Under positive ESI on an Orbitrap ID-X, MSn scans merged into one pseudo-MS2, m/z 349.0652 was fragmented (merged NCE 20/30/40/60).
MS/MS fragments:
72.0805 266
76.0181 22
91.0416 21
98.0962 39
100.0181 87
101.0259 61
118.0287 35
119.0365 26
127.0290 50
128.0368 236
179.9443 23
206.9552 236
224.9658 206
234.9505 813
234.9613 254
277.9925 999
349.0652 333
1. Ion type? [M+H]+
2. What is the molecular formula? C15H17BrN4O
3. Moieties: amide; tertiary amine; benzene ring; pyrrolidine; aryl bromide
4. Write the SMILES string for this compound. O=C(NCCN1CCCC1)c1cc(Br)c2nccnc2c1
5. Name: 8-bromo-N-[2-(pyrrolidin-1-yl)ethyl]quinoxaline-6-carboxamide
